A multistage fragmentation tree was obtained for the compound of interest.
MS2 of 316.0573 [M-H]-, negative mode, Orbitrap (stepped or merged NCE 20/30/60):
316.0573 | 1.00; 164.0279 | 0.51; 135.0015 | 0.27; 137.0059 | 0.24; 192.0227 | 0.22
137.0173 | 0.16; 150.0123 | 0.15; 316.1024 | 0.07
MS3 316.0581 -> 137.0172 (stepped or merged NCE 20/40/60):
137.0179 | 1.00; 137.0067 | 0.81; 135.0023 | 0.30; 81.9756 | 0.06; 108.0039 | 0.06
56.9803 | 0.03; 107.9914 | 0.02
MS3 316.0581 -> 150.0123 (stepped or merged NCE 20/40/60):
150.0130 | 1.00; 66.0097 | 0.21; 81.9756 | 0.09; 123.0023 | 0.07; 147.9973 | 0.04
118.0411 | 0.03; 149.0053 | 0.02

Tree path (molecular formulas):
C15H14N3OS2- -(C9H9NOS)-> C6H5N2S-
C15H14N3OS2- -(C9H10OS)-> C6H4N3S-
Formula: C15H15N3OS2
Smiles: CSc1ccc(C(O)CNc2ncnc3ccsc23)cc1
